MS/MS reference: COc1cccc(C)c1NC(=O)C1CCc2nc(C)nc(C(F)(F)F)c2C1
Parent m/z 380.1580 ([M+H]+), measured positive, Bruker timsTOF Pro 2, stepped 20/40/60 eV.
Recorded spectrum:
123.069/0.07,138.092/0.29,195.074/0.08,200.057/0.08,213.064/0.10,215.080/1.00,243.075/0.10,380.159/0.66
Ion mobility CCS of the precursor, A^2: 185.3
